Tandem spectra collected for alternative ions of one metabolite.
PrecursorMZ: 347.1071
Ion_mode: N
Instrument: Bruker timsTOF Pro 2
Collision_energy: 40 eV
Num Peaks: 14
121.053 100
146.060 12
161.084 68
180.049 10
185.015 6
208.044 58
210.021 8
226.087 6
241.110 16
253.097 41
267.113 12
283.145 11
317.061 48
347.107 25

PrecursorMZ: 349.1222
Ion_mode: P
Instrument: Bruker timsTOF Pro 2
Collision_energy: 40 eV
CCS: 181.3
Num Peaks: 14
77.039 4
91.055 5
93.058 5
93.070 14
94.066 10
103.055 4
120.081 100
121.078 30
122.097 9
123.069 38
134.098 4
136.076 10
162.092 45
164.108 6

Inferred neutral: 348.1144 from 347.1071 as [M-H]-, 348.1149 from 349.1222 as [M+H]+
Formula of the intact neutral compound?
C17H20N2O4S
What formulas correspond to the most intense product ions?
from the [M+H]+ precursor, 162.092 C10H12NO+; 123.069 C7H9NO+; 122.097 C8H12N+; 120.081 C8H10N+; 94.066 C6H8N+
Suggested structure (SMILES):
COc1cccc(NS(=O)(=O)c2c(C)cc(NC(C)=O)cc2C)c1
